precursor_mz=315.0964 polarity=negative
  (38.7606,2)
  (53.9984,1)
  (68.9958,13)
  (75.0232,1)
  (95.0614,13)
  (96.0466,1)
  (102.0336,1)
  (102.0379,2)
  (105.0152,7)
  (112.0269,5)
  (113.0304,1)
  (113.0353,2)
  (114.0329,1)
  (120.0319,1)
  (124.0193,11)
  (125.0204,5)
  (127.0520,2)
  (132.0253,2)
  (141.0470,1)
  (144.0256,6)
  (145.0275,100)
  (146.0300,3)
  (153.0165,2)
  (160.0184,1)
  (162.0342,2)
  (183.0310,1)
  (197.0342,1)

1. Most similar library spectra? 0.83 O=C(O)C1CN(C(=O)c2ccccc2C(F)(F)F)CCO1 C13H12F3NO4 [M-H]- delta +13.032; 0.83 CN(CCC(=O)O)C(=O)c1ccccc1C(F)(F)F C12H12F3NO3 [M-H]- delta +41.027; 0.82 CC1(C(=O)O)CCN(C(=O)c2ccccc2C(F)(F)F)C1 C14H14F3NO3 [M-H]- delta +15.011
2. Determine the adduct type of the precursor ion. [M-H]-
3. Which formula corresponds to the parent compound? C14H15F3N2O3
4. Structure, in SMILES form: CC1(O)CN(C(=O)CNC(=O)c2ccccc2C(F)(F)F)C1
5. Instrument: Bruker timsTOF Pro 2
6. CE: 60 eV
7. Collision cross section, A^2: 175.4
